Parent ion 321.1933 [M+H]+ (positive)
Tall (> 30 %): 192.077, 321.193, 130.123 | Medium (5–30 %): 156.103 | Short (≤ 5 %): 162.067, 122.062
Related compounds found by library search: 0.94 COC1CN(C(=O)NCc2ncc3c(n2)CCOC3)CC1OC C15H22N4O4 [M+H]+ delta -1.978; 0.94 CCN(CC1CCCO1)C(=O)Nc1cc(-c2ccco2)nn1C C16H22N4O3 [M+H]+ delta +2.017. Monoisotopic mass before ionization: 320.1848. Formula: C16H24N4O3. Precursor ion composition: C16H25N4O3+. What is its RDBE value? 7. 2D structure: CC1CN(C(=O)NCc2ncc3c(n2)CCOC3)CC1(C)CO. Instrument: Bruker timsTOF Pro 2. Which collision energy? 20 eV.
